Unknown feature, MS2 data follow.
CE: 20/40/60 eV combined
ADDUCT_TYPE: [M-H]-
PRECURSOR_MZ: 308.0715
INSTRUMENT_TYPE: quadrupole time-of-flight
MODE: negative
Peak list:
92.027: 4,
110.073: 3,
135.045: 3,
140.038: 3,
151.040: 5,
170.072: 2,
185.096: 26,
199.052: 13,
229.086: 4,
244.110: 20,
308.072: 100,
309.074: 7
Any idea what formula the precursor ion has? C13H14N3O4S-. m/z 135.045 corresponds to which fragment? C8H7O2-. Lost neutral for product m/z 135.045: C5H7N3O2S. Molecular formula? C13H15N3O4S. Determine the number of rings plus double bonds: 8. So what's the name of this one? methyl 4-[(1,3-dimethyl-1H-pyrazol-5-yl)sulfamoyl]benzoate. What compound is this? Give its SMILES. COC(=O)c1ccc(S(=O)(=O)Nc2cc(C)nn2C)cc1.
